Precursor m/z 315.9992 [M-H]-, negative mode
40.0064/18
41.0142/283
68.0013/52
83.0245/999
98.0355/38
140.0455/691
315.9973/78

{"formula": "C11H12ClN3O2S2", "rdbe": "7", "groups": "amide, thioether, thiophene, aryl chloride", "smiles": "O=C(C)NC1=NN(C(C)=O)C(C)(c2ccc(Cl)s2)S1", "instrument": "Orbitrap ID-X, MSn scans merged into one pseudo-MS2", "collision_energy": "NCE 15/20/40/60 merged"}
